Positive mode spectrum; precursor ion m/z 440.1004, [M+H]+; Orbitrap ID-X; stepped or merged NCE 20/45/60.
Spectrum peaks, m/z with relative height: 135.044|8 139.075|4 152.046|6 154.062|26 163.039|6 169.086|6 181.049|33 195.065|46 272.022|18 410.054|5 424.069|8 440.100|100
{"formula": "C22H18ClN3O5", "fragments": "272.022 C13H7ClN3O2+, 195.065 C10H11O4+, 181.049 C9H9O4+", "smiles": "COc1cc(C(=O)Nc2ccc(Cl)c(-c3nc4ncccc4o3)c2)cc(OC)c1OC"}
